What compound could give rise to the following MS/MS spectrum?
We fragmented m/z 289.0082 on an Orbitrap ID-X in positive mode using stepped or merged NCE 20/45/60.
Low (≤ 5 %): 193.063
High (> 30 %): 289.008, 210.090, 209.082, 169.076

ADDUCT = [M+H]+
FORMULA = C12H9BrN4
NAME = 4-(5-bromo-1H-indol-3-yl)pyrimidin-2-amine
SMILES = c1(-c2ccnc(N)n2)c[nH]c2ccc(Br)cc12
